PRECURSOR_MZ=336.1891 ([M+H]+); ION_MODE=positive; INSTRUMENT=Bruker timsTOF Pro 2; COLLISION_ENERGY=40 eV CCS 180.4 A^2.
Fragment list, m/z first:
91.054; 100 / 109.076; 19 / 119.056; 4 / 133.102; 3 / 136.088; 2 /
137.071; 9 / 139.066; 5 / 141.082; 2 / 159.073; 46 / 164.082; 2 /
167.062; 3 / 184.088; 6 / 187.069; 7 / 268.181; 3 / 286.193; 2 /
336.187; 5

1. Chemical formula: C18H23F2N3O
2. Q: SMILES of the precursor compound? CCC(CNC(=O)Cc1c(C)nn(C(F)F)c1C)c1ccccc1
